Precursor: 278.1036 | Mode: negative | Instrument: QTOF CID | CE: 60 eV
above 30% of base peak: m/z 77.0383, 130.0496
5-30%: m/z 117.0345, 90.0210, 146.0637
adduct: [M-H]-
formula: C14H17NO5
fragments: 130.0496 C5H8NO3-; 117.0345 C8H5O-; 77.0383 C6H5-
smiles: C1OCCN(C(=O)C(OC)c2ccccc2)C1C(=O)O
name: 4-(2-methoxy-2-phenylacetyl)morpholine-3-carboxylic acid
